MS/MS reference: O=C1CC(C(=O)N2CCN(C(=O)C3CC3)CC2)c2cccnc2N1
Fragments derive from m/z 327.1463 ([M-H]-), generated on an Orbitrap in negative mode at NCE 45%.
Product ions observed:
major (>30%): 84.0455, 145.0409, 153.1035, 173.0722
moderate (5-30%): 41.9984, 129.0459, 147.0566, 158.0487
